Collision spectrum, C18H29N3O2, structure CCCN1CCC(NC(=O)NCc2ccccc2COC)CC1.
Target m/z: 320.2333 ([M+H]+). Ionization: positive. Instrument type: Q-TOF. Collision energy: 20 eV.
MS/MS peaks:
320.234:72% C18H30N3O2+ | 288.207:3% C17H26N3O+ | 169.134:100% C9H17N2O+ | 152.108:8% C9H14NO+ | 143.155:11% C8H19N2+ | 126.128:7% C8H16N+
Ion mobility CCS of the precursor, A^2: 176.3
